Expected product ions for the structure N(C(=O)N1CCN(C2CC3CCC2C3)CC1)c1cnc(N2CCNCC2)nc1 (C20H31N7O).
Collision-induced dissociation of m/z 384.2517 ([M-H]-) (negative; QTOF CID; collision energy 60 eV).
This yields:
384.255/0.09; 206.108/0.06; 204.090/0.87; 178.110/0.55; 175.047/0.08; 161.044/0.25; 159.032/0.23; 149.046/1.00; 147.031/0.11; 134.059/0.11; 121.051/0.11; 106.030/0.06
CCS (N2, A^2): 213.7
